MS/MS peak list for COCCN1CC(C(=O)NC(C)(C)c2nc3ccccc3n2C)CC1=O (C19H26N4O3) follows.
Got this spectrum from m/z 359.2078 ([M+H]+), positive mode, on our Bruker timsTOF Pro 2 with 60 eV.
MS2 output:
92.0501 14 C6H6N+ / 106.0658 5 C7H8N+ / 110.0607 4 C6H8NO+ / 119.0610 4 C7H7N2+ / 131.0618 7 C8H7N2+ / 132.0691 15 C8H8N2+ / 133.0769 83 C8H9N2+ / 145.0768 3 C9H9N2+ /
157.0770 10 C10H9N2+ / 158.0848 20 C10H10N2+ / 173.1080 100 C11H13N2+
